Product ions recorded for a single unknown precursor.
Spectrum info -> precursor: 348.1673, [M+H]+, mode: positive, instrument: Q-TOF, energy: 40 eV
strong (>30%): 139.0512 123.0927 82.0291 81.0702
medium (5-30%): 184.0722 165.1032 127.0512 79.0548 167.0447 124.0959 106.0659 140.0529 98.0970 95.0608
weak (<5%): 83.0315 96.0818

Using [M+H]+, the arithmetic 348.1673 - 1.0073 gives 347.1600 Da for M.
The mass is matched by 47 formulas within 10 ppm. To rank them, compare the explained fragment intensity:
C14H23F2N5OS +2.6 ppm, 98%
C13H22FN5O5 -1.4 ppm, 97%
C16H21N5O4 +1.9 ppm, 97%
C11H22ClN9O2 +4.4 ppm, 97%
Tied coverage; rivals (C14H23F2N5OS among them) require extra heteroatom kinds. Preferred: C16H21N5O4, +1.9 ppm, RDBE 9.
Interpreting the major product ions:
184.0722 C7H10N3O3+, loss of C9H12N2O
167.0447 C7H7N2O3+, loss of C9H15N3O
165.1032 C9H13N2O+, loss of C7H9N3O3
139.0512 C6H7N2O2+, loss of C10H15N3O2
127.0512 C5H7N2O2+, loss of C11H15N3O2
123.0927 C7H11N2+, loss of C9H11N3O4
106.0659 C7H8N+, loss of C9H14N4O4
81.0702 C6H9+, loss of C10H13N5O4
79.0548 C6H7+, loss of C10H15N5O4
ID: Cc1nc(C2(NC(=O)Cn3ccc(=O)n(C)c3=O)CCCCC2)no1  FORMULA: C16H21N5O4
